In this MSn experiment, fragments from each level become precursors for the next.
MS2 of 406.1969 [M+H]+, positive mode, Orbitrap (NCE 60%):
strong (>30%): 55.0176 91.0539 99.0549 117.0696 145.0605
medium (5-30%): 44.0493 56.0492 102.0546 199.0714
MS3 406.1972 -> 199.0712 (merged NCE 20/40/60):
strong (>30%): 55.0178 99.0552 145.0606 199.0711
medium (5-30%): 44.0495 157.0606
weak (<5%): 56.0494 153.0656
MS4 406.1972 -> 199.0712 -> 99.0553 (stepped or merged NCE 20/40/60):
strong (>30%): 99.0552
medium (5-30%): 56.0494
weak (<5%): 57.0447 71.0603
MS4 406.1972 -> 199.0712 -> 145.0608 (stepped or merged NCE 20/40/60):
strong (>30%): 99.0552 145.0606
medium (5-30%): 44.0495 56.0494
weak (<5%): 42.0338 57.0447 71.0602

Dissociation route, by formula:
C20H28N3O6+ -(C12H17NO2)-> C8H11N2O4+ -(C4H4O3)-> C4H7N2O+
C20H28N3O6+ -(C12H17NO2)-> C8H11N2O4+ -(C3H2O)-> C5H9N2O3+
Give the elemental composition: C20H27N3O6. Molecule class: Organic acids and derivatives > Carboxylic acids and derivatives > Amino acids, peptides, and analogues. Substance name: imidapril. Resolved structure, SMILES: CCOC(=O)C(CCc1ccccc1)NC(C)C(=O)N1C(=O)N(C)CC1C(=O)O.
